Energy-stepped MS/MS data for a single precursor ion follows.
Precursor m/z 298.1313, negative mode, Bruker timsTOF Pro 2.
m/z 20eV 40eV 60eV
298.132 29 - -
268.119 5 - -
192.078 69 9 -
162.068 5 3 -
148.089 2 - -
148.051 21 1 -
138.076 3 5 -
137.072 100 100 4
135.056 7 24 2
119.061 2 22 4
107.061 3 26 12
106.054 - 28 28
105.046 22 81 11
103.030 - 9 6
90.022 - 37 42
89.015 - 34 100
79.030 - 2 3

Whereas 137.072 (C7H9N2O-) is the most intense fragment under gentle conditions, 89.015 (C5HN2-) prevails under harsh ones.
Which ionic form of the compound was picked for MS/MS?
[M-H]-
From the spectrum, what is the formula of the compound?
C15H17N5O2
Resolved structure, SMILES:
Cn1c(C#N)ccc1C(=O)NCC1CCOC1c1cn[nH]c1
